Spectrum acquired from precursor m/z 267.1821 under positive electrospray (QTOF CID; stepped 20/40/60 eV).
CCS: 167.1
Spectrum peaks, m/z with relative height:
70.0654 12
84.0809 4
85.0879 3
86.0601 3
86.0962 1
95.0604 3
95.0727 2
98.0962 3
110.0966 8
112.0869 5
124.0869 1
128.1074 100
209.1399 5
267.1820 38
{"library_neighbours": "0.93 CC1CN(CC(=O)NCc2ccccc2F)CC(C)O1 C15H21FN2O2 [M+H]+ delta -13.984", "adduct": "[M+H]+", "candidate_formulas": "C13H22N4O2 (+2.1 ppm), C11H27N2O3P (-4.2 ppm), C12H27ClN2O2 (-4.8 ppm), C8H23ClN8 (+5.3 ppm), C12H26O6 (+7.1 ppm); 6 CHNOPSFCl formulas within 10 ppm", "formula": "C13H22N4O2", "groups": "amide, tertiary amine, morpholine, pyrazole", "smiles": "Cc1n[nH]c(C)c1NC(=O)CN1CC(C)OC(C)C1"}
